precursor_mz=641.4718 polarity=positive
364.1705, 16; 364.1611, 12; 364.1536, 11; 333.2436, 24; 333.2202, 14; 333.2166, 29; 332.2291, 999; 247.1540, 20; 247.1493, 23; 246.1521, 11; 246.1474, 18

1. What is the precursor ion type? [2M+Na]+
2. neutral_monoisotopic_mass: 309.2416
3. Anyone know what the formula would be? C17H31N3O2
4. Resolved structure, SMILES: CC(=O)NC1CCCN(CC(=O)N(C)C2CCC(C)CC2)C1
5. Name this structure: 2-(3-acetamidopiperidin-1-yl)-N-methyl-N-(4-methylcyclohexyl)acetamide
6. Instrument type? Bruker timsTOF Pro 2
7. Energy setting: 60 eV
8. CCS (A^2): 259.4
